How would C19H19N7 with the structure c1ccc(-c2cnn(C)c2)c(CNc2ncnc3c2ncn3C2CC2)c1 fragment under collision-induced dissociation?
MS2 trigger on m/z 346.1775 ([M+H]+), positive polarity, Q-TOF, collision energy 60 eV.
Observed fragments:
103.0551 100
155.0613 77 C10H7N2+
130.0662 51
144.0815 37
115.0551 26
143.0739 24
116.0605 18
127.0551 16
Ion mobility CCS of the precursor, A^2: 182.4
